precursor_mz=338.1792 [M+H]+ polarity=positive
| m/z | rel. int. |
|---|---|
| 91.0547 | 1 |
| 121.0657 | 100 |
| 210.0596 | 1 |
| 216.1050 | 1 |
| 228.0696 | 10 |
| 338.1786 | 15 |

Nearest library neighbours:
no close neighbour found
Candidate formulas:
C8H23ClF3N9 (+0.7 ppm), C18H27NO3S (+2.3 ppm), C14H27NO8 (-5.2 ppm), C15H23N5O4 (-9.1 ppm); 29 CHNOPSFCl formulas within 10 ppm
From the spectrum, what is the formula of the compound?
C18H27NO3S
Product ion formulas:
228.0696 C10H14NO3S+; 121.0657 C8H9O+
What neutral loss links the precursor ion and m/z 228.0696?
C8H14
What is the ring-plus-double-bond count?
6
Functional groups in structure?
amide; methoxy; benzene ring; long alkyl chain
SMILES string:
COc1cccc(CS(=O)CC(=O)NC2CCCCCCC2)c1
Which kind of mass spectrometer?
Bruker timsTOF Pro 2
Collision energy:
20 eV
CCS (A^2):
180.6
